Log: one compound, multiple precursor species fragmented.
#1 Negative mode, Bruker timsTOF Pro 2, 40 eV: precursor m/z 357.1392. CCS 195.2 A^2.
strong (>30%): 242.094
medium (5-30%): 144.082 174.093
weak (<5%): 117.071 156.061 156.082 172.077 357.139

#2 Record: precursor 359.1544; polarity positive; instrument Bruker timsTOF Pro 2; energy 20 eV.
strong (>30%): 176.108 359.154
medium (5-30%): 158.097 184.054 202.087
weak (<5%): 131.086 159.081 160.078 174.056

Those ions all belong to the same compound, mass 358.1465 from 357.1392 as [M-H]-, 358.1471 from 359.1544 as [M+H]+.
Formula: C18H22N4O2S
Fragments: from the [M+H]+ precursor, 202.087 C12H12NO2+, 184.054 C7H10N3OS+, 176.108 C11H14NO+, 174.056 C10H8NO2+, 158.097 C11H12N+
Smiles: C1CC2(CN1C(=O)Nc1nnc(CC(C)C)s1)OCc1ccccc12
